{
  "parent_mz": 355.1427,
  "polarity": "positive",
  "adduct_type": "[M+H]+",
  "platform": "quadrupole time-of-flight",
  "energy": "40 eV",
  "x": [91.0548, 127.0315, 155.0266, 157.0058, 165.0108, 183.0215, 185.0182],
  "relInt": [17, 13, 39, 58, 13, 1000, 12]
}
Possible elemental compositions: C17H23ClN2O4 (+2.2 ppm), C20H22ClF3 (-2.2 ppm), C9H21F3N4O7 (-2.3 ppm); 77 CHNOPSFCl formulas within 10 ppm
What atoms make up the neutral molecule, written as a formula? C17H23ClN2O4
Structure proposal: C(=O)(NC)C1(COC)CCCN1Cc1cc2c(cc1Cl)OCCO2
Molecule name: 1-[(7-chloro-2,3-dihydro-1,4-benzodioxin-6-yl)methyl]-2-(methoxymethyl)-N-methylpyrrolidine-2-carboxamide
